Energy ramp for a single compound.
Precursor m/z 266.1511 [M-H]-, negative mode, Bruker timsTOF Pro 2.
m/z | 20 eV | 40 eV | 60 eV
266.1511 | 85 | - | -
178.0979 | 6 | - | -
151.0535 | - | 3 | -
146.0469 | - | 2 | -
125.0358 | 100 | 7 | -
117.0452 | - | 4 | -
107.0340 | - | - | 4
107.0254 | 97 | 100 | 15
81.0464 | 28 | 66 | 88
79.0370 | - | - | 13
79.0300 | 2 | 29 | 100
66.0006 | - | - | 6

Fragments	107.0254 C5H3N2O-; 81.0464 C4H5N2-; 79.0300 C4H3N2-
Formula	C13H21N3O3
Smiles	COCC1CN(C(=O)Cc2ccn[nH]2)CC(C)(C)O1
